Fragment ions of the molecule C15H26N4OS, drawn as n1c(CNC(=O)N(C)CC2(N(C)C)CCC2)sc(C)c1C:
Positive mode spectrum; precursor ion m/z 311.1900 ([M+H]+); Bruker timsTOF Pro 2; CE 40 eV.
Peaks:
strong (>30%): 112.1128 [C7H14N+] 126.0378 [C6H8NS+]
medium (5-30%): 84.0814 [C5H10N+] 98.0971 [C6H12N+] 169.0439 [C7H9N2OS+]
weak (<5%): 86.0188 96.0813 [C6H10N+] 143.1551 [C8H19N2+] 169.1343 [C9H17N2O+]
